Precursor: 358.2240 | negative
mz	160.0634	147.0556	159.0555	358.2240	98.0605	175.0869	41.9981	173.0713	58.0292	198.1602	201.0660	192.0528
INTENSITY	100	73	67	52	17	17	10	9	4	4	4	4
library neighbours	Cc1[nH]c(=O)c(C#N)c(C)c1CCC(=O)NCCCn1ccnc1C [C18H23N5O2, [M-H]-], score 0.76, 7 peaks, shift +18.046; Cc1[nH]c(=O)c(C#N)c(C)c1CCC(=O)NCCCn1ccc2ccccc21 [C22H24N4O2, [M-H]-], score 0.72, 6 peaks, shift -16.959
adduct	[M-H]-
formula	C19H29N5O2
diagnostic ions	41.9981 = cyanate
smiles	Cc1[nH]c(=O)c(C#N)c(C)c1CCC(=O)NCC(C)N1CCN(C)CC1
instrument	Orbitrap ID-X
collision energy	NCE 45%
